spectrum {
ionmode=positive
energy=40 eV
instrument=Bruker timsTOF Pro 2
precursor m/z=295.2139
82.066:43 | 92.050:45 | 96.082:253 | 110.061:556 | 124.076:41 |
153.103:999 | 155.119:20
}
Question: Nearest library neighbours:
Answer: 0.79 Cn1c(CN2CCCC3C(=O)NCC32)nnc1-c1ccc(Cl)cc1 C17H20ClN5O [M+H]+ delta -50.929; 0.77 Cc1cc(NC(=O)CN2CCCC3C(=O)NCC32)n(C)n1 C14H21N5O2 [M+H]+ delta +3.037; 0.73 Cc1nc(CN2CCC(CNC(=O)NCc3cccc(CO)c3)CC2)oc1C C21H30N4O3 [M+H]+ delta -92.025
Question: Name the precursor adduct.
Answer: [M+H]+
Question: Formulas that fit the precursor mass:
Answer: C13H31N2O3P (-2.1 ppm), C15H26N4O2 (+3.6 ppm), C8H23FN10O (+8.8 ppm); 10 CHNOPSFCl formulas within 10 ppm
Question: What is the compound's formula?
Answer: C15H26N4O2
Question: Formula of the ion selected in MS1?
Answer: C15H27N4O2+
Question: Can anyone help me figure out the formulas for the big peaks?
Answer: 153.103 C8H13N2O+; 110.061 C6H8NO+; 96.082 C6H10N+; 92.050 C6H6N+; 82.066 C5H8N+
Question: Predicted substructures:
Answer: amide, lactam, tertiary amine, piperazine, pyrrolidine
Question: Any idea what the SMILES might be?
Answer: CN1CCN(C(=O)CCN2CCC3(CNC(=O)C3)C2)CC1
Question: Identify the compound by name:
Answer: 7-[3-(4-methylpiperazin-1-yl)-3-oxopropyl]-2,7-diazaspiro[4.4]nonan-3-one
